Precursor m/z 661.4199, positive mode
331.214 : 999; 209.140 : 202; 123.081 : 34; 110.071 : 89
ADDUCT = [2M+H]+
NEUTRAL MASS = 330.2056
FORMULA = C18H26N4O2
FRAGMENTS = 331.214 C18H27N4O2+, 209.140 C10H17N4O+, 123.081 C8H11O+, 110.071 C5H8N3+
RDBE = 8
SMILES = COC1CC(c2nnc3n2CCC3)N(C(=O)C=C2CCCCC2)C1
INSTRUMENT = Bruker timsTOF Pro 2
COLLISION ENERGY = 20/40/60 eV combined
CCS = 262.0
